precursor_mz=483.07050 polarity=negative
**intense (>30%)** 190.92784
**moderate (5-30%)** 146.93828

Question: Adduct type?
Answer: [M+Cl]-
Question: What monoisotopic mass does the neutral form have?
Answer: 448.1006
Question: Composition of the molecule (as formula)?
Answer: C21H20O11
Question: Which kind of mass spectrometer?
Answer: Orbitrap ID-X
Question: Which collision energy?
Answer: NCE 20
